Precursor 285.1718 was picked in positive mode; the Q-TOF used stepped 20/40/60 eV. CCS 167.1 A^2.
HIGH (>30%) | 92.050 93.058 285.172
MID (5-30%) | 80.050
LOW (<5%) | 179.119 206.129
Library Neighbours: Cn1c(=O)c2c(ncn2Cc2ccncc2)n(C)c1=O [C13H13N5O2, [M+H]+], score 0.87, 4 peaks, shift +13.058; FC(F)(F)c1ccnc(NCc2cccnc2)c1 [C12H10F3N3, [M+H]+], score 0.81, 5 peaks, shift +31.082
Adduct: [M+H]+
Neutral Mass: 284.1637
Formula: C16H20N4O
Precursor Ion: C16H21N4O+
Rdbe: 9
Smiles: CC(C)(C)c1nn(Cc2cccnc2)c(O)c1CCC#N
Name: 3-{3-tert-butyl-5-hydroxy-1-[(pyridin-3-yl)methyl]-1H-pyrazol-4-yl}propanenitrile
